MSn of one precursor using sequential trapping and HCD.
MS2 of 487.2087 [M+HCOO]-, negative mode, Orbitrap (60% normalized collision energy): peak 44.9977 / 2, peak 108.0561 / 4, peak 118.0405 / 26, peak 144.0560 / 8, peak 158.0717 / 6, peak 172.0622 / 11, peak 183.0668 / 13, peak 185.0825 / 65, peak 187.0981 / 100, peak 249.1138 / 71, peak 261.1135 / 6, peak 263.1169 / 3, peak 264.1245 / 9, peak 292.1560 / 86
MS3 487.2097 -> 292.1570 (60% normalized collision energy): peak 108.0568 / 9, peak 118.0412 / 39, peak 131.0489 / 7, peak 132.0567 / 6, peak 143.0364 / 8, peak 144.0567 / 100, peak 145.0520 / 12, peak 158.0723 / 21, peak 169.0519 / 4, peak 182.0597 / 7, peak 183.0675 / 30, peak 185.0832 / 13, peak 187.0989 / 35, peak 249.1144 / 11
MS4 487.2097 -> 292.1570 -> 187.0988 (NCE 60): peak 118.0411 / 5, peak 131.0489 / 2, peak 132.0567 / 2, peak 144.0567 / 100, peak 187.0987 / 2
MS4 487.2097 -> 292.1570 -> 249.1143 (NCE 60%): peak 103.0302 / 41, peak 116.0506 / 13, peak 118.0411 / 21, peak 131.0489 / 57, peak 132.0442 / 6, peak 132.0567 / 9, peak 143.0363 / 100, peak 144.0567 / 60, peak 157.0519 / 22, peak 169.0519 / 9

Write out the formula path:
C26H27N6O4- -(C9H9NO4)-> C17H18N5- -(C7H7N)-> C10H11N4-
C26H27N6O4- -(C9H9NO4)-> C17H18N5- -(C2H5N)-> C15H13N4-
Question: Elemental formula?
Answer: C25H26N6O2
Question: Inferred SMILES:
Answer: COc1ccc(NC(=O)N2CCC3(C2)Nc2cccnc2N=C3NCc2ccccc2)cc1
